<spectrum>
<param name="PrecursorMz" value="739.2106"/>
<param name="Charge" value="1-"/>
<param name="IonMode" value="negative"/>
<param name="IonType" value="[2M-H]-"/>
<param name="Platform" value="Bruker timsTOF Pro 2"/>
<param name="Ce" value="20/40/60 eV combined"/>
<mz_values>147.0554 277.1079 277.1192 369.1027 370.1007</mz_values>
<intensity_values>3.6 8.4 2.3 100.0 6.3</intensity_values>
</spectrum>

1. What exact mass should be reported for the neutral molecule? 370.1100
2. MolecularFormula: C18H18N4O3S
3. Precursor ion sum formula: C36H35N8O6S2-
4. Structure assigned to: N-[(1H-1,3-benzodiazol-2-yl)methyl]-4-(1,1-dioxo-1lambda6,2-thiazolidin-2-yl)benzamide
5. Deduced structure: C(NC(=O)c1ccc(N2CCCS2(=O)=O)cc1)c1nc2ccccc2[nH]1
